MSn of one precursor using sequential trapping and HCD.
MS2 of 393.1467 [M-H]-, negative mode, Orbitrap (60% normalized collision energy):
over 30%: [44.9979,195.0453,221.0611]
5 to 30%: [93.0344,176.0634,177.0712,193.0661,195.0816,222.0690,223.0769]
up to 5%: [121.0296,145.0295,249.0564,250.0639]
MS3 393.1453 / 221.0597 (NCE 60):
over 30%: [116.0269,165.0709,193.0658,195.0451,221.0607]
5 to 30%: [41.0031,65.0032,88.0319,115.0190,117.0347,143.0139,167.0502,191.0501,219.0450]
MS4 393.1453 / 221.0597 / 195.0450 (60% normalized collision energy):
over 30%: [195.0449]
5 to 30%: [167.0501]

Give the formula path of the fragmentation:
C22H21N2O5-, minus C7H12N2O3 gives C15H9O2-, minus C2H2 gives C13H7O2-
1. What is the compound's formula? C22H22N2O5
2. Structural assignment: C1(=O)C(=O)C(=C(O)c2ccccc2)C(c2ccc3c(c2)OCO3)N1CCN(C)C
